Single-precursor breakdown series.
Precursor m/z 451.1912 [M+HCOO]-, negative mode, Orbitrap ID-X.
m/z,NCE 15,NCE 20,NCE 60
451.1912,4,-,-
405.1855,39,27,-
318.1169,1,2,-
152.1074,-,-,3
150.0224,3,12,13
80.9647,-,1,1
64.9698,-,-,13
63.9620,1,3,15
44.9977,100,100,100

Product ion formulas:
405.1855 C21H29N2O4S-, 150.0224 C4H8NO3S-, 64.9698 HO2S-, 63.9620 O2S-
Formula:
C21H30N2O4S
Write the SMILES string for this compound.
O=C(CC1CC2CCC1C2)NCc1ccccc1CS(=O)(=O)N1CCOCC1
